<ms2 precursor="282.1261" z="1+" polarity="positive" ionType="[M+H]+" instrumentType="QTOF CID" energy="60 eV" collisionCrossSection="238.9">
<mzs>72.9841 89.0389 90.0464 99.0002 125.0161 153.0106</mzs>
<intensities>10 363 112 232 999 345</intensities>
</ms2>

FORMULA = C15H20ClNO2
SMILES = Cc1ccc(C(=O)N2CC(CO)CCC2C)c(Cl)c1
NAME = [1-(2-chloro-4-methylbenzoyl)-6-methylpiperidin-3-yl]methanol
